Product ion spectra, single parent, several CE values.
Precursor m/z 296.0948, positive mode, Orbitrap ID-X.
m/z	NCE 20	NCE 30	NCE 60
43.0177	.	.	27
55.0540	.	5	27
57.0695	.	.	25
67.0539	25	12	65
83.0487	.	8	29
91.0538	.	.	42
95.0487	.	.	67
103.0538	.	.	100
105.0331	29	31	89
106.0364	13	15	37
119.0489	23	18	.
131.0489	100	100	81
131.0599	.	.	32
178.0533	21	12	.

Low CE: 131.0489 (C9H7O+) most intense. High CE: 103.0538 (C8H7+) most intense.
The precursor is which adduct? [M+H-H2O]+. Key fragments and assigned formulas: 178.0533 C6H12NO3S+, 131.0489 C9H7O+, 119.0489 C8H7O+, 105.0331 C7H5O+, 103.0538 C8H7+, 95.0487 C6H7O+, 91.0538 C7H7+, 83.0487 C5H7O+. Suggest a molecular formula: C14H19NO5S. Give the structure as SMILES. O=C(O)c1ccc(CCNS(=O)(=O)CC2CCCO2)cc1.
